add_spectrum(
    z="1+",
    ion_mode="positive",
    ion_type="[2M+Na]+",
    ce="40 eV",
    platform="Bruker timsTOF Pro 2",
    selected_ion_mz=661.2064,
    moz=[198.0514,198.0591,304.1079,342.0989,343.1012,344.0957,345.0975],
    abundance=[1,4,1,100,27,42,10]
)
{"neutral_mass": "319.1088", "formula": "C16H18ClN3O2", "rdbe": "9"}
